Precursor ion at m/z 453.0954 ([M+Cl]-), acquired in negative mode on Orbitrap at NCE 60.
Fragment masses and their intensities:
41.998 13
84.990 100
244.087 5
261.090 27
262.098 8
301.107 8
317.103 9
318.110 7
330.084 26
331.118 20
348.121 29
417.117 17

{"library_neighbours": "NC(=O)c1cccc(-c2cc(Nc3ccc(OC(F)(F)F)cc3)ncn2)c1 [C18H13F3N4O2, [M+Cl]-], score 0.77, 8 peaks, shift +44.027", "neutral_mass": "418.1253", "formula": "C20H17F3N4O3", "fragments": "417.117 C20H16F3N4O3-, 331.118 C17H14F3N4-, 262.098 C16H12N3O-, 84.990 CF3O-, 41.998 CNO-", "class": "Diazines / Pyrimidines and pyrimidine derivatives", "smiles": "O=C(NCCO)c1cccc(-c2cc(Nc3ccc(OC(F)(F)F)cc3)ncn2)c1", "name": "GNF-5"}
